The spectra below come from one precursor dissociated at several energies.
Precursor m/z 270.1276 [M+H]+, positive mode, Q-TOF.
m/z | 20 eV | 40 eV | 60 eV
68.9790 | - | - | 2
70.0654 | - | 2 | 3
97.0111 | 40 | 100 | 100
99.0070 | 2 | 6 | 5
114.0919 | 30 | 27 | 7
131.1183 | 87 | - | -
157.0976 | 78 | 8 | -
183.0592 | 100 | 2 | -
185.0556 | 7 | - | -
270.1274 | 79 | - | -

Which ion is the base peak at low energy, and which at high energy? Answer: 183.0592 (C8H11N2OS+) and 97.0111 (C5H5S+), respectively.
What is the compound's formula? C12H19N3O2S
Compound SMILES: O=C(NCCN1CCOCC1)NCc1cccs1
So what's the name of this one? 1-[2-(morpholin-4-yl)ethyl]-3-[(thiophen-2-yl)methyl]urea
